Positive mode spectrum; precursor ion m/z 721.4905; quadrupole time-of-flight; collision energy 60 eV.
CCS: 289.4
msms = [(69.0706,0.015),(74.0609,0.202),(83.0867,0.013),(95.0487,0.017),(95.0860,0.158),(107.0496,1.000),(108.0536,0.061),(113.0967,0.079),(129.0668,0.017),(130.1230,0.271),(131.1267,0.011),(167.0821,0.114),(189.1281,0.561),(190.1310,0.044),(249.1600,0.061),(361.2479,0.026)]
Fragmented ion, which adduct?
[2M+H]+
Elemental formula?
C21H32N2O3
Diagnostic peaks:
107.0496 = hydroxybenzyl
RDBE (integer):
7
Assigned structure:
CC1(C)CC(NC(=O)NCc2ccc(OC3CCCCC3)cc2)CCO1
